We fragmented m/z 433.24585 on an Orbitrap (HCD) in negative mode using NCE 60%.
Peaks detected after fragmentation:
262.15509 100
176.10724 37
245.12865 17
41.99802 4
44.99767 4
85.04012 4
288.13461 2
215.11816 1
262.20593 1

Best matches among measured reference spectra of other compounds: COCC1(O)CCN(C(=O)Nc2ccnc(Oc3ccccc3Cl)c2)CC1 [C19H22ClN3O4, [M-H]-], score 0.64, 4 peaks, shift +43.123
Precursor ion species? [M+HCOO]-
Candidate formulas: C21H32N4O3 (+0.5 ppm), C19H34F2N4S (+1.1 ppm), C11H30F2N10O3 (+1.6 ppm), C17H36F3N2O2P (+2.6 ppm); 19 CHNOPSFCl formulas within 5 ppm
Which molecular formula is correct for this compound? C21H32N4O3
What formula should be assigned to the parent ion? C22H33N4O5-
What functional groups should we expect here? amide; urea; benzene ring
Output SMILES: CC(C)(C)C(=O)Nc1ccc(C(=O)NCCNC(=O)NC2CCCCC2)cc1
